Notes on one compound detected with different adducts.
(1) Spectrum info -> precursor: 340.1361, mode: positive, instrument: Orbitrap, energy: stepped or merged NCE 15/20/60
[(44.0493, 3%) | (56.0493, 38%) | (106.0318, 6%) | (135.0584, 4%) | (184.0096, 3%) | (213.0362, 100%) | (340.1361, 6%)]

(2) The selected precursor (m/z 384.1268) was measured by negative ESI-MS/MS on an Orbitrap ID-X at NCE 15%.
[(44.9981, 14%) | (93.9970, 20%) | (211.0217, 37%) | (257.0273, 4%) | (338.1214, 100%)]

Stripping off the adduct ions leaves 339.1288 from 340.1361 as [M+H]+; 339.1286 from 384.1268 as [M+HCOO]-.
Elemental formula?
C12H25N3O4S2
Write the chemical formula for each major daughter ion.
from the [M+HCOO]- precursor, 338.1214 C12H24N3O4S2-; 211.0217 C5H11N2O3S2-
Proposed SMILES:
CCC(C)(C)CNC(=O)N1CCS(=O)(=NS(C)(=O)=O)CC1
